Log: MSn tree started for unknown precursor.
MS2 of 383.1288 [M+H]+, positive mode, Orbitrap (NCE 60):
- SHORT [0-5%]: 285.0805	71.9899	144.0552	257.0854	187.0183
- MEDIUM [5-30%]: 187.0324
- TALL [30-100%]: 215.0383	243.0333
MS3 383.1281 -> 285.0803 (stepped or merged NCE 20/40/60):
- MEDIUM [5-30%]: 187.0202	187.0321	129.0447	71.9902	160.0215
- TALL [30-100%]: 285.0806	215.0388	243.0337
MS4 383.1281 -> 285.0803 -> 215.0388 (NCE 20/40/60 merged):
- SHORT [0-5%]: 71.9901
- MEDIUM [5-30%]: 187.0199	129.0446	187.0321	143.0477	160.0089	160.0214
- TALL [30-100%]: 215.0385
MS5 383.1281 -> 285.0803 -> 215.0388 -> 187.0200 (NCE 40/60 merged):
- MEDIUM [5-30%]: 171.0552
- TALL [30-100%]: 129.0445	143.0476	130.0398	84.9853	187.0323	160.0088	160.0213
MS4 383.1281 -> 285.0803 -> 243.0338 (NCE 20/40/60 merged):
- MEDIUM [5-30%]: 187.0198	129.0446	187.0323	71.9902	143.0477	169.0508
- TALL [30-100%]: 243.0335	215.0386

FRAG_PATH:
C18H19N6O2S+ -(C4H6N2O)-> C14H13N4OS+ -(C4H6O)-> C10H7N4S+ -(CH2N)-> C9H5N3S+
C18H19N6O2S+ -(C4H6N2O)-> C14H13N4OS+ -(C3H6)-> C11H7N4OS+
FORMULA	C18H18N6O2S
SMILES	Cc1cc(NC(=O)CSc2nnc3c4ccccc4n(C(C)C)c3n2)no1
NAME	2-(9-Isopropyl-9H-1,3,4,9-tetraaza-fluoren-2-ylsulfanyl)-N-(5-methyl-isoxazol-3-yl)-acetamide
